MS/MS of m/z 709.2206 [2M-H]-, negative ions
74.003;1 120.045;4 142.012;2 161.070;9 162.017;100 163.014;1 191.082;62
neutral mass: 355.1144
formula: C16H16F3N3O3
precursor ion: C32H31F6N6O6-
fragments: 191.082 C10H11N2O2-; 162.017 C6H3F3NO-
groups: amide; pyridine; trifluoromethyl
smiles: c1nc(OCC(C)(C)NC(=O)c2ccc(O)nc2)ccc1C(F)(F)F
instrument: Bruker timsTOF Pro 2
collision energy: 60 eV
ccs: 272.4
